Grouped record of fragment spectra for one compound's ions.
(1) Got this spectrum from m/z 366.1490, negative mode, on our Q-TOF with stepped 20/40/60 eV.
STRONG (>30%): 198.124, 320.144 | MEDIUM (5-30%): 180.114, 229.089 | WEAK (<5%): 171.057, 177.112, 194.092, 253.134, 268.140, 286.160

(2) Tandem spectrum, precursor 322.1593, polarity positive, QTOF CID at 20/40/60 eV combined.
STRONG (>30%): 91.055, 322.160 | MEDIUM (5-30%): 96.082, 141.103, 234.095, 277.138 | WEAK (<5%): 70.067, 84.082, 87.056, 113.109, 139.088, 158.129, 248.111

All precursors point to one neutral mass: 321.1508 from 366.1490 as [M+HCOO]-; 321.1520 from 322.1593 as [M+H]+.
Formula: C16H23N3O2S
Fragments: from the [M+HCOO]- precursor, 320.144 C16H22N3O2S-; 198.124 C9H16N3O2-; 180.114 C9H14N3O-
Smiles: NC(=O)CN1CCC(NC(=O)CSCc2ccccc2)CC1
Name: 2-(benzylsulfanyl)-N-[1-(carbamoylmethyl)piperidin-4-yl]acetamide
